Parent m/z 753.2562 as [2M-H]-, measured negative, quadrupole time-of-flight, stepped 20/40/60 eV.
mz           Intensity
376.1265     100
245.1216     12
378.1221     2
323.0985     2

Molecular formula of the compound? C17H20FN5O2S. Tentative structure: N#CCCCS(=O)(=O)Nc1ccc(F)c(-c2nnc3n2CCCCC3)c1.
